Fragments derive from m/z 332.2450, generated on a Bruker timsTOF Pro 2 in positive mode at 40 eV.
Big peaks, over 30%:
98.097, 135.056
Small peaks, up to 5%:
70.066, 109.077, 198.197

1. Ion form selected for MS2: [M+H]+
2. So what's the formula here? C18H29N5O
3. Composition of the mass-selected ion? C18H30N5O+
4. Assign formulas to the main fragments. 198.197 C11H24N3+, 135.056 C7H7N2O+, 109.077 C6H9N2+, 98.097 C6H12N+
5. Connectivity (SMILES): Cc1ccc(NC(=O)NC2CCN(C3CCN(C)CC3)CC2)cn1
